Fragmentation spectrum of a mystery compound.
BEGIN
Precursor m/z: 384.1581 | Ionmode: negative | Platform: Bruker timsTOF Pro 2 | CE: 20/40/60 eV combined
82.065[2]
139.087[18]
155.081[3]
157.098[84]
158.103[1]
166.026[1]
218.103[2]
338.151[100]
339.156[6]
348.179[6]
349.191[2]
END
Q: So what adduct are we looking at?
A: [M+HCOO]-
Q: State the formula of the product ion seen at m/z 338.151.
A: C16H21FN3O4-
Q: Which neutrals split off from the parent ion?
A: CH2O2 (formic acid from the adduct) to 338.151
Q: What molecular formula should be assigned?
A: C16H22FN3O4
Q: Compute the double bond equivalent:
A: 7
Q: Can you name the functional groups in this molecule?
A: amide; alcohol; methoxy; urea; benzene ring; pyrrolidine; aryl fluoride
Q: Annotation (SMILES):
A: CNC(=O)CC1CN(C(=O)NCc2c(F)cccc2OC)CC1O
